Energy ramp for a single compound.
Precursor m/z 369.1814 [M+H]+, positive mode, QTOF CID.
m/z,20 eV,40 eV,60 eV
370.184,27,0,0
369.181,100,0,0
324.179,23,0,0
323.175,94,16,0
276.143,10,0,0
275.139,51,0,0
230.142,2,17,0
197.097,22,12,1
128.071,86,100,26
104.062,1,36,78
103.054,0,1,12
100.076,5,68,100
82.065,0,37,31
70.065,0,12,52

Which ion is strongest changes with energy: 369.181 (C21H25N2O4+) at the low end, 100.076 (C5H10NO+) at the high end.
1. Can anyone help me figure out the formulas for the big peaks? 323.175 C20H23N2O2+, 275.139 C15H19N2O3+, 197.097 C14H13O+, 128.071 C6H10NO2+, 104.062 C8H8+, 103.054 C8H7+, 100.076 C5H10NO+, 82.065 C5H8N+
2. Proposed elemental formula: C21H24N2O4
3. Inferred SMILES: O=C(CN1CCCC1C(=O)O)NCc1ccc(COc2ccccc2)cc1
